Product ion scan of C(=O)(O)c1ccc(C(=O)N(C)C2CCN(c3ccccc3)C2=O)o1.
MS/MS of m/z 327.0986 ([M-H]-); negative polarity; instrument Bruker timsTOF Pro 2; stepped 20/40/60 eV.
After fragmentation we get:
118.0660 10
175.0259 7
177.0423 10
178.0521 9
190.0486 13
215.0822 6
239.1194 9
283.1092 100
Ion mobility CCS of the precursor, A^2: 248.6
